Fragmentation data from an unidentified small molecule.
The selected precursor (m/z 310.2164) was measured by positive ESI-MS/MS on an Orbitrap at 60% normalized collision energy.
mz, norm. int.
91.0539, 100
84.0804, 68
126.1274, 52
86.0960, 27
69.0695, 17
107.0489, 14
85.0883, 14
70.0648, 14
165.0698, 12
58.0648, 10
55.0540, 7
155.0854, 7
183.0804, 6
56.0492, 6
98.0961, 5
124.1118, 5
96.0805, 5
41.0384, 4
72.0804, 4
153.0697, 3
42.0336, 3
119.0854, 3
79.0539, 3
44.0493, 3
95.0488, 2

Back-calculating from [M+H]+, 310.2164 - 1.0073 yields a neutral mass of 309.2091 Da.
Filtering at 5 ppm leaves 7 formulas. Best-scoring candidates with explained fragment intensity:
C21H27NO -0.5 ppm, 100%
C11H25F2N7O +0.8 ppm, 69%
C16H27F4N +3.8 ppm, 62%
C18H28FNO2 -4.2 ppm, 93%
C14H24FN7 +4.5 ppm, 89%
Note: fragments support C21H27NO best. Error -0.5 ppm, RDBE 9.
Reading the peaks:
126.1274 C8H16N+, loss of C13H12O
91.0539 C7H7+, loss of C14H21NO; benzyl/tropylium
86.0960 C5H12N+, loss of C16H16O
84.0804 C5H10N+, loss of C16H18O; tetrahydropyridinium (piperidine type)
69.0695 C5H9+, loss of C16H19NO
Verdict: Benproperine, formula C21H27NO, SMILES CC(COc1ccccc1Cc1ccccc1)N1CCCCC1.
To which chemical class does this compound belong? Benzene and substituted derivatives / Diphenylmethanes
